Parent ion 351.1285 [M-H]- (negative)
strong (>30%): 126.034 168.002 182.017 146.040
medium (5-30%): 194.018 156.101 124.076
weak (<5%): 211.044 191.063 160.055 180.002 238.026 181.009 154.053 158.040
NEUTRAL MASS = 352.1354
FORMULA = C18H22ClFN2O2
SMILES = COC1CCCC(C(=O)NCCc2c[nH]c3cc(F)c(Cl)cc23)C1
INSTRUMENT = Bruker timsTOF Pro 2
COLLISION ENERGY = 60 eV
CCS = 180.3
